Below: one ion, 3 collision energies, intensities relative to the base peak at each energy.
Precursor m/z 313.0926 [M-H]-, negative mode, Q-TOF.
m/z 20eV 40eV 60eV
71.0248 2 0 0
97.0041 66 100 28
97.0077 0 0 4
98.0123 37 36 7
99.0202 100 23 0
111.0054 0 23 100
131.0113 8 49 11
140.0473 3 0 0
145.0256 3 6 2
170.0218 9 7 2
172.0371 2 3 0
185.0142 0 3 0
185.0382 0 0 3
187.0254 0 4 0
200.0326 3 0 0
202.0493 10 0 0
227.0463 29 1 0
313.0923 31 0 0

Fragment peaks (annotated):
202.0493 C9H7F3NO-; 131.0113 C6H2F3-; 111.0054 C6HF2-
Formula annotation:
C13H13F3N4O2
SMILES:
Cc1noc(CNC(=O)N(C)Cc2cc(F)c(F)c(F)c2)n1
